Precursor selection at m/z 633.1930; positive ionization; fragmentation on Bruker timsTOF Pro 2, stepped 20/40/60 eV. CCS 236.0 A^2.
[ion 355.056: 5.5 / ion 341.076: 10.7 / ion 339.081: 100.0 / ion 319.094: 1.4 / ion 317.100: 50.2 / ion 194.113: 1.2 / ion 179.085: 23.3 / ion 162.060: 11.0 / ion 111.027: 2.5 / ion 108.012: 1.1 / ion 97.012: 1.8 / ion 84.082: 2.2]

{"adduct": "[2M+H]+", "formula": "C13H20N2O3S2", "rdbe": "5", "smiles": "CS(=O)(=O)N1CCCC1CNC(=O)CCc1ccsc1", "name": "N-{[(2R)-1-methanesulfonylpyrrolidin-2-yl]methyl}-3-(thiophen-3-yl)propanamide"}
